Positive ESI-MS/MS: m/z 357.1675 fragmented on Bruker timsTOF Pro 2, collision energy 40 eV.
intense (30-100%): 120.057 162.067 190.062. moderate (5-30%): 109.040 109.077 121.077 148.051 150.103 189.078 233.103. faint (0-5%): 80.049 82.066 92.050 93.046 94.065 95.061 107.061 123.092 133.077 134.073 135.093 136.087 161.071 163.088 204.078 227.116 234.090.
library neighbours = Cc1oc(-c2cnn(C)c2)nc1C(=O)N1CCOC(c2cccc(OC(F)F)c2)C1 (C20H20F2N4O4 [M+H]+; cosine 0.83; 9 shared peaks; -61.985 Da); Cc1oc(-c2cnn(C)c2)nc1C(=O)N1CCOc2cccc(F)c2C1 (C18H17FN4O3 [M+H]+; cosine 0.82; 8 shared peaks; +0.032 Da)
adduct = [M+H]+
candidate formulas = C17H20N6O3 (+1.5 ppm), C13H25FN2O8 (+2.0 ppm), C13H28N2O7S (-4.2 ppm); 67 CHNOPSFCl formulas within 10 ppm
formula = C17H20N6O3
precursor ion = C17H21N6O3+
fragments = 190.062 C9H8N3O2+, 162.067 C8H8N3O+, 120.057 C6H6N3+
smiles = n1(C)cc(C2CN(C(=O)c3nc(-c4cnn(C)c4)oc3C)CCO2)cn1
